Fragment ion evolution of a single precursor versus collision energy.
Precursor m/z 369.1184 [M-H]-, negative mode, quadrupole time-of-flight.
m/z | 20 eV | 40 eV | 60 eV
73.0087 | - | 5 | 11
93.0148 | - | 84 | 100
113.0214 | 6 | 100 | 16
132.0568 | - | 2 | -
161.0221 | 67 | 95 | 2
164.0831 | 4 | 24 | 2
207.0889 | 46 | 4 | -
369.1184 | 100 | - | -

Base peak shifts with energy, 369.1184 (C16H16F3N4O3-) first, then 93.0148 (C6H2F-) at the top of the ramp.
fragments	207.0889 C9H11N4O2-; 164.0831 C8H10N3O-; 161.0221 C7H4F3O-; 113.0214 C6H3F2-; 93.0148 C6H2F-; 73.0087 C6H-
formula	C16H17F3N4O3
smiles	COCc1nc2n(n1)CC(NC(=O)c1cc(OC(F)F)ccc1F)CC2
